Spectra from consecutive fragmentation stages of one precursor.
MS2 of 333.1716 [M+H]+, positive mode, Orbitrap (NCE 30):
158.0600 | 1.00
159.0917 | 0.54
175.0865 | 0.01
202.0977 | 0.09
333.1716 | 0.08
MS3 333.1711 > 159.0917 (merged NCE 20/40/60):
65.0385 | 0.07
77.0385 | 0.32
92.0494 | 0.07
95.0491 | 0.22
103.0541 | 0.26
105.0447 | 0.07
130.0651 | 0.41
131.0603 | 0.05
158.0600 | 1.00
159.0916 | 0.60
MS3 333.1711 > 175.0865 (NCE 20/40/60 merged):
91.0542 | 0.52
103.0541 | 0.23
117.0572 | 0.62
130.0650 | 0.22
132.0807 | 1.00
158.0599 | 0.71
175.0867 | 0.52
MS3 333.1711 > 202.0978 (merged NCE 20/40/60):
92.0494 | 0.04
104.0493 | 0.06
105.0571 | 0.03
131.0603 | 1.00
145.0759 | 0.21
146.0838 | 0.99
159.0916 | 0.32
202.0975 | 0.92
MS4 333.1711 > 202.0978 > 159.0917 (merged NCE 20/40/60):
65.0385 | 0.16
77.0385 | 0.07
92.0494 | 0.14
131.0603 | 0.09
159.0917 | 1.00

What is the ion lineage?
C20H21N4O+ -(C10H10N2O)-> C10H11N2+
C20H21N4O+ -(C10H10N2)-> C10H11N2O+
C20H21N4O+ -(C9H9N)-> C11H12N3O+ -(CHNO)-> C10H11N2+
{"formula": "C20H20N4O", "smiles": "Cn1cc(C(=O)NCCc2nc3ccccc3n2C)c2ccccc21"}
